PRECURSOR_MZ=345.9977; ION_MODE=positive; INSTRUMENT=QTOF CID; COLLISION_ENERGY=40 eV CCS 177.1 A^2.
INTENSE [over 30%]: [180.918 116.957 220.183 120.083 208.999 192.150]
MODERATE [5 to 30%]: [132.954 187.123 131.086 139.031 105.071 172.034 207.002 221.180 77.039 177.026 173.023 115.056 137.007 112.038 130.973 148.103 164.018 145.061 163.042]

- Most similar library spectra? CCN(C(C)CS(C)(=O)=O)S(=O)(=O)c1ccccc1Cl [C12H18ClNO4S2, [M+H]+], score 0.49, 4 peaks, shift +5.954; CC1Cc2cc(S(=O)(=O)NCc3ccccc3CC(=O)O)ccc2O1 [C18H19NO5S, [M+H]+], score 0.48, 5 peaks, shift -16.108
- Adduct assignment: [M+H]+
- What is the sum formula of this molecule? C13H12ClNO4S2
- Key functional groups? carboxylic acid, sulfonamide, benzene ring, thiophene, aryl chloride
- Compound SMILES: O=C(O)C(Cc1ccccc1)NS(=O)(=O)c1ccc(Cl)s1
- Proposed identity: (2R)-2-(5-chlorothiophene-2-sulfonamido)-3-phenylpropanoic acid
